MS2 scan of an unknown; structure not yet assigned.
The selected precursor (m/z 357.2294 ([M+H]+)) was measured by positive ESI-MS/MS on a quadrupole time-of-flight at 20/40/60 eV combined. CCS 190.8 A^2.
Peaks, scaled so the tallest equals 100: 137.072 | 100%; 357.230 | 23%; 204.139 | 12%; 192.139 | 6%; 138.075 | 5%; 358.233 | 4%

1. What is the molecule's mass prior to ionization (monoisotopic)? 356.2212
2. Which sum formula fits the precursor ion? C20H29N4O2+
3. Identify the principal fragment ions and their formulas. 204.139 C13H18NO+; 192.139 C12H18NO+; 137.072 C7H9N2O+
4. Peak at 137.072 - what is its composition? C7H9N2O+
5. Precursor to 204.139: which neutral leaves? C7H11N3O
6. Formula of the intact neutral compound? C20H28N4O2
7. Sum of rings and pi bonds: 9
8. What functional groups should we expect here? amide; tertiary amine; benzene ring; morpholine; pyrazole
9. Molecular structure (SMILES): Cc1c(C(=O)NCC2OCCN(CC)C2c2ccccc2)c(C)nn1C
10. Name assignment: N-{[(2S,3S)-4-ethyl-3-phenylmorpholin-2-yl]methyl}-1,3,5-trimethyl-1H-pyrazole-4-carboxamide
